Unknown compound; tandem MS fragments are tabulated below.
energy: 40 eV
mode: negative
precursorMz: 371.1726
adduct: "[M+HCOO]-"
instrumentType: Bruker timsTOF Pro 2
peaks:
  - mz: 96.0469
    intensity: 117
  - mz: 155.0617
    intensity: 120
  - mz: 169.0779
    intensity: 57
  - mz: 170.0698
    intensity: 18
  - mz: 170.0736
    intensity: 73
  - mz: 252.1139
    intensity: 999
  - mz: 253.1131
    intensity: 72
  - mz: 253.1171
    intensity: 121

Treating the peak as [M+HCOO]- leaves a neutral of 371.1726 - 44.9982 = 326.1744 Da.
10 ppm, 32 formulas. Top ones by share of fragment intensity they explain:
C18H22N4O2 +0.4 ppm, 100%
C11H22N10S -1.7 ppm, 100%
C11H19FN10O +5.1 ppm, 100%
Coverage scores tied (C18H22N4O2, C11H22N10S); formula set to C18H22N4O2 (+0.4 ppm, RDBE 10).
How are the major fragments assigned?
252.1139 C15H14N3O-, loss of C4H9NO3
170.0736 C10H8N3-, loss of C9H15NO4
169.0779 C11H9N2-, loss of C8H14N2O4
155.0617 C10H7N2-, loss of C9H16N2O4
96.0469 C5H6NO-, loss of C14H17N3O3
Substructures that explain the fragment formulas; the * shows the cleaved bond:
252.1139 *C1(O)CCCN(c2ccnc(-c3ccccc3)n2)C1
170.0736 *N(*)c1ccnc(-c2ccccc2)n1
155.0617 *c1ccnc(-c2ccccc2)n1
96.0469 *N1CCCC(*)(O)C1
Taken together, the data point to CNC(=O)CC1(O)CCCN(c2ccnc(-c3ccccc3)n2)C1 (C18H22N4O2).
